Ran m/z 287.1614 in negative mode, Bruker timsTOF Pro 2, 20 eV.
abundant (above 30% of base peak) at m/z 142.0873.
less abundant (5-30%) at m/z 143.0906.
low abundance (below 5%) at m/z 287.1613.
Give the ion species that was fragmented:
[M-H]-
Mass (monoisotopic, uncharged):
288.1685
Best-fit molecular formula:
C13H24N2O5
Structure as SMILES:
COCC(COC)NC(=O)N1CC(C)CC(C(=O)O)C1
Substance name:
1-[(1,3-dimethoxypropan-2-yl)carbamoyl]-5-methylpiperidine-3-carboxylic acid
